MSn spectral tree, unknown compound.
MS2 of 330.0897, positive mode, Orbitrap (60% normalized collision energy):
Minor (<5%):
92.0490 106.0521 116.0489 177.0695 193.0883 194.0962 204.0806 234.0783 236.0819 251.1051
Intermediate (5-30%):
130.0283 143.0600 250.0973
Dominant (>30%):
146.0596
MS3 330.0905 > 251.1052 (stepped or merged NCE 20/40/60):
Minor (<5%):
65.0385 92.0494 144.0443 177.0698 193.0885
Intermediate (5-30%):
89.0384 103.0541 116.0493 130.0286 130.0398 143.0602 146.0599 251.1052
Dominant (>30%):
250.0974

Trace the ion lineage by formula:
C16H16N3O3S+ -(CH3O2S)-> C15H13N3O+
Precursor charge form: [M+H]+
Which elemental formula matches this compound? C16H15N3O3S
Compound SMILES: Cc1nn(-c2ccc(NS(C)(=O)=O)cc2)c(=O)c2ccccc12
